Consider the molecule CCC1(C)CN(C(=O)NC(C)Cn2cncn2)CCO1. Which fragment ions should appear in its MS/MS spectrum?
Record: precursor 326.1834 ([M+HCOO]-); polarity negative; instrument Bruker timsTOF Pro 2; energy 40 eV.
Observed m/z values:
+, below 5%: 98.095
++, 5-30%: 151.063 [C6H7N4O-] 242.043 280.179 [C13H22N5O2-]
+++, above 30% of base peak: 68.026 [C2H2N3-]
CCS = 175.4
